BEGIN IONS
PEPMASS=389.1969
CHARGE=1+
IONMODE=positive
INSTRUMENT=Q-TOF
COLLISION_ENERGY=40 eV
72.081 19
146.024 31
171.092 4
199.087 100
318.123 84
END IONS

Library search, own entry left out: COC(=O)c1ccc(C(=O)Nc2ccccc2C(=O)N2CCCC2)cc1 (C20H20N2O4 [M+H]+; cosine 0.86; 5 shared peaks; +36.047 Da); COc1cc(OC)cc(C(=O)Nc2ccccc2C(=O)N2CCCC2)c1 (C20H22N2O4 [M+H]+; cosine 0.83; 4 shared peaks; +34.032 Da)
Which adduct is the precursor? [M+H]+
What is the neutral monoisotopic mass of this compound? 388.1899
Formulas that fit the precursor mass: C23H24N4O2 (-0.8 ppm), C14H31Cl2FN6O (-6.2 ppm), C12H24N10O5 (-9.0 ppm); 88 CHNOPSFCl formulas within 10 ppm
What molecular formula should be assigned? C23H24N4O2
State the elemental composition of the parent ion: C23H25N4O2+
Top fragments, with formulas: 318.123 C19H16N3O2+; 199.087 C12H11N2O+; 146.024 C8H4NO2+
Detected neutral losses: C4H9N (pyrrolidine) to 318.123
SMILES: Cc1cc(C)n(-c2ccc(C(=O)Nc3ccccc3C(=O)N3CCCC3)cc2)n1
Substance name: 4-(3,5-dimethyl-1H-pyrazol-1-yl)-N-[2-(pyrrolidine-1-carbonyl)phenyl]benzamide
